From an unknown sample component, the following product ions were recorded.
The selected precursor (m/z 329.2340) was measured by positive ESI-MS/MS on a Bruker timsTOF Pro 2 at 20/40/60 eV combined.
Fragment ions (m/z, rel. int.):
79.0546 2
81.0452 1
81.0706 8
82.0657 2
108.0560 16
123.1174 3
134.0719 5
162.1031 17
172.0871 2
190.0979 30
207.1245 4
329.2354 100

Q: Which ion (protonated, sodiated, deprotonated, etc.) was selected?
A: [M+H]+
Q: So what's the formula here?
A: C19H28N4O
Q: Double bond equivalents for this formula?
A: 8
Q: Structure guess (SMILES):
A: C(=O)(NC(C)C1CC2CCC1C2)C1CCN(c2cnccn2)CC1
Q: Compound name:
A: N-(1-{bicyclo[2.2.1]heptan-2-yl}ethyl)-1-(pyrazin-2-yl)piperidine-4-carboxamide
